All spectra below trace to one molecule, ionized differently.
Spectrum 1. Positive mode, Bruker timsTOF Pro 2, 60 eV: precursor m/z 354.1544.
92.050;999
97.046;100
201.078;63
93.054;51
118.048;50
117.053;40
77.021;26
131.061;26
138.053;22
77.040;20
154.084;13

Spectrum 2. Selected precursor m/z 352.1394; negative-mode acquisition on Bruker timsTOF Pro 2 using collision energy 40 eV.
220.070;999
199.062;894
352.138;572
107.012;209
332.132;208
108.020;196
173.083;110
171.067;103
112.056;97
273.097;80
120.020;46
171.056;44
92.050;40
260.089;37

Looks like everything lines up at 353.1471 from 354.1544 as [M+H]+; 353.1467 from 352.1394 as [M-H]- neutral.
Q: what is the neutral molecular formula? C16H18F3N5O. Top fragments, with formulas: from the [M+H]+ precursor, 201.078 C10H9N4O+, 118.048 C5H6F2N+, 117.053 C6H7F2+. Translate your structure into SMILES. O=C(Nc1ccnn1Cc1ccccn1)N1CCC(C(F)(F)F)CC1. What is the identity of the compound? N-{1-[(pyridin-2-yl)methyl]-1H-pyrazol-5-yl}-4-(trifluoromethyl)piperidine-1-carboxamide.
